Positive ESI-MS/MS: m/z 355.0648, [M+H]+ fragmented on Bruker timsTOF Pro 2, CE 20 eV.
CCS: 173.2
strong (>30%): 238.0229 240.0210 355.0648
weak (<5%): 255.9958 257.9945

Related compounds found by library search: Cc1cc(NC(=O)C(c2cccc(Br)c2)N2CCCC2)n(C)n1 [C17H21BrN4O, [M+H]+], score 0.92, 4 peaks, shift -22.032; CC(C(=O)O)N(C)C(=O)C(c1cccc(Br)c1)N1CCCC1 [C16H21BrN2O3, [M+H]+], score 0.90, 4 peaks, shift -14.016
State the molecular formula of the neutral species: C15H19BrN2O3
What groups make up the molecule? carboxylic acid, amide, tertiary amine, benzene ring, pyrrolidine, aryl bromide
2D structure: CN(CC(=O)O)C(=O)C(c1cccc(Br)c1)N1CCCC1
